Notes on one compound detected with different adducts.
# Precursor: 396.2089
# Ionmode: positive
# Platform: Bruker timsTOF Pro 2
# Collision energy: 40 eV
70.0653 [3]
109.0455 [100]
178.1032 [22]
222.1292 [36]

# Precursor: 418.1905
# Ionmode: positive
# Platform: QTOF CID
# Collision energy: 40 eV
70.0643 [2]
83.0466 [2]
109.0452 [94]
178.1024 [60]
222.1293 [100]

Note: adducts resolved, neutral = 395.2016 from 396.2089 as [M+H]+; 395.2013 from 418.1905 as [M+Na]+.
Which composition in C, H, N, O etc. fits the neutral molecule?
C23H26FN3O2
Major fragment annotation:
from the [M+Na]+ precursor, 222.1293 C13H17FNO+, 178.1024 C11H13FN+, 109.0452 C7H6F+
Annotated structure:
Cc1ccccc1Cc1noc(CN(Cc2ccc(F)cc2)C2CCOCC2)n1
